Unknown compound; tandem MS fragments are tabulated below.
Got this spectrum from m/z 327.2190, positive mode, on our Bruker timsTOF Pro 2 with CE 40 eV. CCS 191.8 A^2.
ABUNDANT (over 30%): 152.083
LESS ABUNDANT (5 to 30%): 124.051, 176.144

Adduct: [M+H]+
Precursor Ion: C19H27N4O+
Fragments: 176.144 C12H18N+, 152.083 C7H10N3O+, 124.051 C5H6N3O+
Formula: C19H26N4O
Smiles: CCc1cc(NC(=O)N2CCC(c3ccccc3C)CC2)n(C)n1
